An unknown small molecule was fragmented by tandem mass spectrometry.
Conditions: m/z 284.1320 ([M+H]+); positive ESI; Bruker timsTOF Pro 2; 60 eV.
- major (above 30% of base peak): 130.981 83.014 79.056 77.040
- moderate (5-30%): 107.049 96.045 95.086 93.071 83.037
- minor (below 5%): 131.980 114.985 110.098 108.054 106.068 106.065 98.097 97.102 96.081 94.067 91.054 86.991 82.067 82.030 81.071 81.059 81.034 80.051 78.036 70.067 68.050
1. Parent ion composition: C14H22NO3S+
2. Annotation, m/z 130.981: C4H3O3S+
3. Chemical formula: C14H21NO3S
4. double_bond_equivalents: 5
5. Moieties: sulfonamide, furan
6. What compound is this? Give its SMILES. C=CCN(CC1CCCCC1)S(=O)(=O)c1ccco1
